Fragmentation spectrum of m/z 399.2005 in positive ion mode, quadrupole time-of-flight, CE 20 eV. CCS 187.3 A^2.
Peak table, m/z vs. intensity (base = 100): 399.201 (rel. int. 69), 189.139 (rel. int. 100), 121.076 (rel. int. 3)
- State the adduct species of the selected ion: [M+H]+
- Best-fit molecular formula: C19H25F3N4O2
- Parent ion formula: C19H26F3N4O2+
- Fragmentation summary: 189.139 C12H17N2+; 121.076 C7H9N2+
- Structure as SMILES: O=C(NC1CCCc2cn(C3CCCC3)nc21)C1CC(=O)N(CC(F)(F)F)C1
